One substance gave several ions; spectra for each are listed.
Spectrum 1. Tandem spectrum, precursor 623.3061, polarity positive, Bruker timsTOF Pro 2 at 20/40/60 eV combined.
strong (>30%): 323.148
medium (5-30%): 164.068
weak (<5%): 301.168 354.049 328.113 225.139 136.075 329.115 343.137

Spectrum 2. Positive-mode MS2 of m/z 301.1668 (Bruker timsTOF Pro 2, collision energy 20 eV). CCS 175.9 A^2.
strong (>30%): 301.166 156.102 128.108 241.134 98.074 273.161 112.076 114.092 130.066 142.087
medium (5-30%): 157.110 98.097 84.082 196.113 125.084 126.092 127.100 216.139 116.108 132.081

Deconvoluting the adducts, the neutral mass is 300.1584 from 623.3061 as [2M+Na]+; 300.1595 from 301.1668 as [M+H]+.
Question: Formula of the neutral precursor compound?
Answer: C16H20N4O2
Question: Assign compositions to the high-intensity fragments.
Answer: from the [M+H]+ precursor, 156.102 C8H14NO2+, 142.087 C7H12NO2+, 128.108 C7H14NO+, 114.092 C6H12NO+, 112.076 C6H10NO+
Question: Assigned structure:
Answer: COCC1CCCN1C(=O)Cn1cc(-c2ccccc2)nn1
